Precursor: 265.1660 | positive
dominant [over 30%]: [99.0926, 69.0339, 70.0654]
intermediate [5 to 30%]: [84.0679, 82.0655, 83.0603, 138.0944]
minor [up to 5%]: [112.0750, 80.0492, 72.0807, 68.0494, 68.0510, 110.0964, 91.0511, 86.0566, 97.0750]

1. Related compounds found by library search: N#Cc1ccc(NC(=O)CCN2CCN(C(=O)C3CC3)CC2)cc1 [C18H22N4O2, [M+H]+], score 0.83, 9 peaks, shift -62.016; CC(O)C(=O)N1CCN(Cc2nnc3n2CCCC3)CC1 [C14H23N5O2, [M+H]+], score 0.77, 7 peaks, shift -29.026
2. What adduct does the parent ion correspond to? [M+H]+
3. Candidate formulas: C13H20N4O2 (+0.4 ppm), C8H21ClN8 (+3.6 ppm), C11H25N2O3P (-5.9 ppm); 8 CHNOPSFCl formulas within 10 ppm
4. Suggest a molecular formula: C13H20N4O2
5. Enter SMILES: CCc1nnc(CN2CCN(C(=O)C3CC3)CC2)o1
6. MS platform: Bruker timsTOF Pro 2
7. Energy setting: 60 eV
8. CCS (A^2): 164.8
